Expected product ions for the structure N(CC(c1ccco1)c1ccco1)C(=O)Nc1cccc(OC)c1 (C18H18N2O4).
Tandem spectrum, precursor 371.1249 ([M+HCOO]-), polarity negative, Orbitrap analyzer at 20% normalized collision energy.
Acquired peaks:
mz:
41.9980, 44.9976, 122.0604, 165.0660
Intensity:
18, 100, 3, 10
